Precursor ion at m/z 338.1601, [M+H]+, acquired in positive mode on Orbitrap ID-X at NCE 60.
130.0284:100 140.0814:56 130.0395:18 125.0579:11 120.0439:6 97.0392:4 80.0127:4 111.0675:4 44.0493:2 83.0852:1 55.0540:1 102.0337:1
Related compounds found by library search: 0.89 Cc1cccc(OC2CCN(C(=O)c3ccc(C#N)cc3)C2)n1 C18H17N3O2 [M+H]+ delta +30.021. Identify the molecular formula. C18H19N5O2. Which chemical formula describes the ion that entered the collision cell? C18H20N5O2+. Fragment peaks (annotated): 140.0814 C6H10N3O+, 130.0395 C7H4N3+, 130.0284 C8H4NO+. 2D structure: CN(C)c1ccc(OC2CCN(C(=O)c3cccc(C#N)c3)C2)nn1.
